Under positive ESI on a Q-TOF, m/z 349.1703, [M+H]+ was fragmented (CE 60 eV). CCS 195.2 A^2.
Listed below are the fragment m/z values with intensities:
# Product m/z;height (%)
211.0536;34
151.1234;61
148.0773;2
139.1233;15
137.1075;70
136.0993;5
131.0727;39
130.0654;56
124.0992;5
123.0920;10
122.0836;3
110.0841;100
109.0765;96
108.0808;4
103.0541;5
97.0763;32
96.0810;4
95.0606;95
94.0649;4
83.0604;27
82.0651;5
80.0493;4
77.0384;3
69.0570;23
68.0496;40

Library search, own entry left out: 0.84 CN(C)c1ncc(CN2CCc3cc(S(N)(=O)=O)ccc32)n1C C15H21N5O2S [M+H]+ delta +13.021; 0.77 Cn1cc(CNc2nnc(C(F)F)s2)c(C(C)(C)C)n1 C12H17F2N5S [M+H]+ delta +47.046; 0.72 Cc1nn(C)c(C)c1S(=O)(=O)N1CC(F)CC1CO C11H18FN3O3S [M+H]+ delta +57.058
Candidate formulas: C12H19F3N8O (-1.1 ppm), C17H24N4O2S (+2.9 ppm), C24H25Cl (-4.2 ppm), C15H26FN2O4P (+4.6 ppm); 55 CHNOPSFCl formulas within 10 ppm
So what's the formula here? C17H24N4O2S
Which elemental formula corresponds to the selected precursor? C17H25N4O2S+
Interpreted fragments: 151.1234 C9H15N2+, 137.1075 C8H13N2+, 95.0606 C5H7N2+
Rings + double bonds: 8
Compound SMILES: Cn1cc(CN2CCc3cc(S(N)(=O)=O)ccc32)c(C(C)(C)C)n1
